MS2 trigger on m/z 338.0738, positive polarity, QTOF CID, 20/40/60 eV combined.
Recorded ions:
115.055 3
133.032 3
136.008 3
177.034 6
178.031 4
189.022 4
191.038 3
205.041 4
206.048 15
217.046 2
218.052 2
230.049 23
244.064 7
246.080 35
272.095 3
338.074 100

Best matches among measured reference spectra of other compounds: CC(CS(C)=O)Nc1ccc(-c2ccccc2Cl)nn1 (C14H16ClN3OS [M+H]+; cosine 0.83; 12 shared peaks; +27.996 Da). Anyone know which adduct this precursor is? [M+H]+. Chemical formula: C15H16ClN3O2S. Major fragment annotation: 246.080 C13H13ClN3+; 244.064 C13H11ClN3+; 230.049 C12H9ClN3+; 206.048 C10H9ClN3+; 189.022 C10H6ClN2+. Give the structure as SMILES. c1cccc(-c2ccc(NCC3CCCS3(=O)=O)nn2)c1Cl.
